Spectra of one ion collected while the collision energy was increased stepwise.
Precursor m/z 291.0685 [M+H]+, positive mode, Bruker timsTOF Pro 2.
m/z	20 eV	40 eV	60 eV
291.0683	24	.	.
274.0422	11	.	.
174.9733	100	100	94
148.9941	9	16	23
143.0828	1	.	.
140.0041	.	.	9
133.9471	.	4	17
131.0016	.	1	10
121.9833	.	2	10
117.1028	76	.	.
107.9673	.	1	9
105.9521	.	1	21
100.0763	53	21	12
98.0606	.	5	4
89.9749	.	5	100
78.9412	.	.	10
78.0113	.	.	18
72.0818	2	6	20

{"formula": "C10H15ClN4O2S", "smiles": "N(C(=O)NCC(C)(C)C(N)=O)c1snc(C)c1Cl"}
